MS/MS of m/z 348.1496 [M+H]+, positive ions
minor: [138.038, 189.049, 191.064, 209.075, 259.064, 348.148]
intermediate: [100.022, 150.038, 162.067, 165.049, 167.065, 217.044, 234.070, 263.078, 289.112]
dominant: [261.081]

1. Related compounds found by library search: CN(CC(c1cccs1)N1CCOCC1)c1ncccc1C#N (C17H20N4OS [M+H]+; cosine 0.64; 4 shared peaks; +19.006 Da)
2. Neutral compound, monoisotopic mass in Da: 347.1416
3. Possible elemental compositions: C16H18F5N3 (+0.7 ppm), C16H21N5O2S (+2.1 ppm), C8H20ClF2N9O2 (+7.7 ppm), C15H20F3N3O3 (-9.7 ppm); 65 CHNOPSFCl formulas within 10 ppm
4. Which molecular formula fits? C16H21N5O2S
5. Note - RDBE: 9
6. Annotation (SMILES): CCOc1cc(N2CCC(NC(C)=O)(c3nc(C)cs3)C2)ncn1
7. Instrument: Bruker timsTOF Pro 2
8. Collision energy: 40 eV
9. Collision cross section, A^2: 184.4
